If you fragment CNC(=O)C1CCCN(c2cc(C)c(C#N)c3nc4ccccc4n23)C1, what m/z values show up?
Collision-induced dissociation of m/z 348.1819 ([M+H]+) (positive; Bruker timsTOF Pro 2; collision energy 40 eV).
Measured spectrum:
> [82.065, 3]
> [98.097, 5]
> [125.107, 2]
> [126.092, 14]
> [196.087, 3]
> [208.087, 9]
> [222.091, 5]
> [223.098, 10]
> [224.082, 11]
> [235.098, 35]
> [237.109, 2]
> [247.097, 3]
> [249.114, 3]
> [261.114, 34]
> [275.130, 3]
> [289.145, 10]
> [291.160, 9]
> [305.141, 3]
> [317.140, 6]
> [348.183, 100]
